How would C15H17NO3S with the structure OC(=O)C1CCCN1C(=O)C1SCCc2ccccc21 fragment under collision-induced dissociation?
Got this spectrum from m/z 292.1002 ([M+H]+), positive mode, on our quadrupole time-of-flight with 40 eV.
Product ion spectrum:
149.043:100[C9H9S+] 134.019:2[C8H6S+] 116.066:12 115.055:37[C9H7+] 70.066:2[C4H8N+]
